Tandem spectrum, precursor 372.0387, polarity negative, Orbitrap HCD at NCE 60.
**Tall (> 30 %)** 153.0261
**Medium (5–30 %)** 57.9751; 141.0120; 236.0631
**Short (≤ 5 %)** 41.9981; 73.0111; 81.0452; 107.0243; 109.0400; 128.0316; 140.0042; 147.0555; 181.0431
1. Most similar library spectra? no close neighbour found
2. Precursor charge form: [M+Cl]-
3. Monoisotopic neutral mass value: 337.0697
4. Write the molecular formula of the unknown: C15H13F2N3O2S
5. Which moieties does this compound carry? amide, thioether, benzene ring, pyrimidine, aryl fluoride
6. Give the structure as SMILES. Cc1cc(=O)n2c(n1)SCC2CC(=O)Nc1ccc(F)c(F)c1
